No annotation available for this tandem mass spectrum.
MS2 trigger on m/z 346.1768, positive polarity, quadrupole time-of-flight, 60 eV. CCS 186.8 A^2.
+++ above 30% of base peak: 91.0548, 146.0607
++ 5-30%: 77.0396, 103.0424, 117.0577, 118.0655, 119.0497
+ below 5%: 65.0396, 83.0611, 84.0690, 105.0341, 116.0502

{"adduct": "[M+H]+", "formula": "C18H23N3O4", "smiles": "C1(C(=O)O)(N2CCN(Cc3ccc(OC)c(C#N)c3)CC2)CCOC1"}
